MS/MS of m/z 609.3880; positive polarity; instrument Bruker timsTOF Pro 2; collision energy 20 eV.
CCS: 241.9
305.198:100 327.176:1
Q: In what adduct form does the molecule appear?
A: [2M+H]+
Q: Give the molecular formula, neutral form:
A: C16H24N4O2
Q: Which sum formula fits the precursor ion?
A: C32H49N8O4+
Q: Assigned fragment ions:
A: 305.198 C16H25N4O2+
